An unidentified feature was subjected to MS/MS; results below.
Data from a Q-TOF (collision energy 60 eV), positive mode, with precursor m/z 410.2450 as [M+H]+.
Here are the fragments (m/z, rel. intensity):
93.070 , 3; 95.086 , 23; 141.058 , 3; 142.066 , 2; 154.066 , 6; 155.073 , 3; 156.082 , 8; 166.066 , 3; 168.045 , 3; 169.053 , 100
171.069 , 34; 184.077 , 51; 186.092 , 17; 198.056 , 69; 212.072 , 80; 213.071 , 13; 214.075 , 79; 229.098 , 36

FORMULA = C24H31N3O3
SMILES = c1(C(=O)NC(C)C2(N3CCOCC3)CCCC2)ccc(OC)c(-c2ccccn2)c1
NAME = 4-methoxy-N-{1-[1-(morpholin-4-yl)cyclopentyl]ethyl}-3-(pyridin-2-yl)benzamide
